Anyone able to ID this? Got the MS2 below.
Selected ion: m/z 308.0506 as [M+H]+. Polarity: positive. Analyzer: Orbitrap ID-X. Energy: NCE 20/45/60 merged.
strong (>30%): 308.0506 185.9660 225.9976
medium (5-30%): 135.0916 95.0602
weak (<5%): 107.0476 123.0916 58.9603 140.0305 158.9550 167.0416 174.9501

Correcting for [M+H]+, the parent compound comes out at 308.0506 - 1.0073 = 307.0433 Da.
Allowing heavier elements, C12H14BrN5 fits at +0.2 ppm (RDBE 8).
Annotated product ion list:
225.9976 C8H9BrN3+, loss of C4H6N2
185.9660 C5H5BrN3+, loss of C7H10N2
135.0916 C8H11N2+, loss of C4H4BrN3
123.0916 C7H11N2+, loss of C5H4BrN3
107.0476 C5H5N3+, loss of C7H10BrN2
95.0602 C5H7N2+, loss of C7H8BrN3
Structural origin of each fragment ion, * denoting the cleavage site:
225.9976 *CC1CN(c2ncc(Br)cn2)C1
135.0916 *CC(C*)Cn1cc(C)cn1
95.0602 *Cn1cc(C)cn1
Solution: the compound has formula C12H14BrN5 and SMILES c1nn(CC2CN(c3ncc(Br)cn3)C2)cc1C.
